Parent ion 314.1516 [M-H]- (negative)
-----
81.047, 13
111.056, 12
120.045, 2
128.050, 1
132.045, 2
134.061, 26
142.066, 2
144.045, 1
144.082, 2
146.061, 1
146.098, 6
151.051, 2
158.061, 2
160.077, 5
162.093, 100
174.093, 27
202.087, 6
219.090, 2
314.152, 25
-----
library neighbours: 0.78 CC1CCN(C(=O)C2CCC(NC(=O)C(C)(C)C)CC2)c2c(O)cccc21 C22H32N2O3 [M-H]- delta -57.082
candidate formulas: C17H21N3O3 (+1.9 ppm), C11H23F2N3O5 (-5.4 ppm), C9H26ClN7OS (-6.1 ppm); 34 CHNOPSFCl formulas within 10 ppm
formula: C17H21N3O3
rdbe: 9
smiles: CC1CCN(C(=O)COCc2ccnn2C)c2c(O)cccc21
instrument: Bruker timsTOF Pro 2
collision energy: 20/40/60 eV combined
ccs: 177.3
